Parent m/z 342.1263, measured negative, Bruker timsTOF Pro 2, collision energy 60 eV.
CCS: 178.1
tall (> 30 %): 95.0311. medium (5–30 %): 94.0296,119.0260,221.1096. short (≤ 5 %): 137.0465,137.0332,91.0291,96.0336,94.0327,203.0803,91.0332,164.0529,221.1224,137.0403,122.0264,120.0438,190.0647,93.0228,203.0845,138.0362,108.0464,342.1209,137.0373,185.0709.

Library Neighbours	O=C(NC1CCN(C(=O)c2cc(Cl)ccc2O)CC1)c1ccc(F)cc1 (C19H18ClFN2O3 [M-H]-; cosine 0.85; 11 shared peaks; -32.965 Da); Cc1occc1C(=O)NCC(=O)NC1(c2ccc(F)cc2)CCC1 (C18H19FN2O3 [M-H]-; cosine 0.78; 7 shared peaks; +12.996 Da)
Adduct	[M-H]-
Candidate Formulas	C12H26ClN3O4S (+0.9 ppm), C18H18FN3O3 (+1.0 ppm), C11H26N3O5PS (+1.5 ppm), C16H18ClN7 (+6.9 ppm); 57 CHNOPSFCl formulas within 10 ppm
Formula	C18H18FN3O3
Fragments	221.1096 C12H14FN2O-; 137.0465 C7H7NO2-; 95.0311 C6H4F-; 94.0296 C5H4NO-
Groups	amide, benzene ring, pyridine, piperidine, aryl fluoride
Smiles	O=C(NC1CCN(C(=O)c2cccnc2O)CC1)c1ccc(F)cc1
Name	4-fluoro-N-[1-(2-hydroxypyridine-3-carbonyl)piperidin-4-yl]benzamide
